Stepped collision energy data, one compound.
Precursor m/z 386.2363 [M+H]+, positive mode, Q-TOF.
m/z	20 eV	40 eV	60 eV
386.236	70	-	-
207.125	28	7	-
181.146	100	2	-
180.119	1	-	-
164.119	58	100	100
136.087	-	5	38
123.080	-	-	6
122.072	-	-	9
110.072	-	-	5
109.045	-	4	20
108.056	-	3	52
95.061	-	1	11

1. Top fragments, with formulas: 207.125 C10H15N4O+, 109.045 C7H6F+, 95.061 C5H7N2+
2. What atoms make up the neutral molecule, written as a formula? C21H28FN5O
3. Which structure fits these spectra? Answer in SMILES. C(c1cccc(F)c1)C1(NC(=O)NC2CCCN(c3cnn(C)c3)C2)CCC1
